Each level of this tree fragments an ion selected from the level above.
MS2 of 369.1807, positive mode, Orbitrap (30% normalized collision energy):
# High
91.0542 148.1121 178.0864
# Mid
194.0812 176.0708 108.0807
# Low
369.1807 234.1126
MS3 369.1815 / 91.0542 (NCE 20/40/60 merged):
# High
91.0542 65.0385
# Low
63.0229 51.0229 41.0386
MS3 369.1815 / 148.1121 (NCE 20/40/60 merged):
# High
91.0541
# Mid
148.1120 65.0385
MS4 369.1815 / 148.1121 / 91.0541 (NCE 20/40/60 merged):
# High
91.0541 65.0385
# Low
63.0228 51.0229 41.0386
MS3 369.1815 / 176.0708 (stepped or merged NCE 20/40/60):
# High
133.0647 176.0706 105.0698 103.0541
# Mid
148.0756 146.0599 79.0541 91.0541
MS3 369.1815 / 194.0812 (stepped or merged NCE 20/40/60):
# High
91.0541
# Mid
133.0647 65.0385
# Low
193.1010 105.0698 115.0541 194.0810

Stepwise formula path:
C21H25N2O4+, minus C14H18N2O4 gives C7H7+
C21H25N2O4+, minus C11H11NO4 gives C10H14N+, minus C3H7N gives C7H7+
C21H25N2O4+, minus C11H15NO2 gives C10H10NO2+
C21H25N2O4+, minus C11H13NO gives C10H12NO3+
What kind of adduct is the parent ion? [M+H]+. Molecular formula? C21H24N2O4. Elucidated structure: CC1(C)OC(C(=O)NCc2ccccc2)C(C(=O)NCc2ccccc2)O1. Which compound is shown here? N~4~,N~5~-dibenzyl-2,2-dimethyl-1,3-dioxolane-4,5-dicarboxamide.
